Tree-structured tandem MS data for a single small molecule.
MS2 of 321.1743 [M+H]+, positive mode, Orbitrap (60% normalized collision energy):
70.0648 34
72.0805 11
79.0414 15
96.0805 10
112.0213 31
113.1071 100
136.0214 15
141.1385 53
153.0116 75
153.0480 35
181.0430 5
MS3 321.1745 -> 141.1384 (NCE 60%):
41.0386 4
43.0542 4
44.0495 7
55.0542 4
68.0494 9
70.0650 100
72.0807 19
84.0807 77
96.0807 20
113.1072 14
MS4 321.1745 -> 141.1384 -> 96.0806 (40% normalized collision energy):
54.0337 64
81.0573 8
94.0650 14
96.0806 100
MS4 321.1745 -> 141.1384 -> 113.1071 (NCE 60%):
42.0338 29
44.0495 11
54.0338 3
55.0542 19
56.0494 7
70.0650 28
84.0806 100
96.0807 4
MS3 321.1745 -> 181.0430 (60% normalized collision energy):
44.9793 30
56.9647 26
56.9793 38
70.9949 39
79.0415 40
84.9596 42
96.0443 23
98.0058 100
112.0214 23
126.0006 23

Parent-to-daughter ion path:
C16H25N4OS+ -(C8H8N2OS)-> C8H17N2+ -(C2H7N)-> C6H10N+
C16H25N4OS+ -(C8H8N2OS)-> C8H17N2+ -(C2H4)-> C6H13N2+
C16H25N4OS+ -(C8H16N2)-> C8H9N2OS+
{"formula": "C16H24N4OS", "smiles": "C1CC(N2CCCC2)CN1C(=O)c1c(C)nsc1NC1CC1"}
